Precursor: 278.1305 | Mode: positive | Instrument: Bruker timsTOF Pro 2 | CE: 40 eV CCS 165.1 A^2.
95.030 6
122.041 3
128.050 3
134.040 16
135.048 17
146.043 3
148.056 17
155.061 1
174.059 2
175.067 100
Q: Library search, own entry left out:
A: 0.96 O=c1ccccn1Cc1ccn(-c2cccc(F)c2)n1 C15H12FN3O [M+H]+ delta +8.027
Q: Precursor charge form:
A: [M+H]+
Q: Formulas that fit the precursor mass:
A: C6H18ClF2N7O (+1.0 ppm), C14H16FN3O2 (+2.1 ppm), C11H17F2N3O3 (-2.1 ppm), C14H19N3OS (-6.0 ppm); 17 CHNOPSFCl formulas within 10 ppm
Q: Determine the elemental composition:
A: C14H16FN3O2
Q: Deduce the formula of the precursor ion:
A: C14H17FN3O2+
Q: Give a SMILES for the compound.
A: CN(CCC(=O)O)Cc1ccn(-c2cccc(F)c2)n1
Q: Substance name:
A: 3-({[1-(3-fluorophenyl)-1H-pyrazol-3-yl]methyl}(methyl)amino)propanoic acid
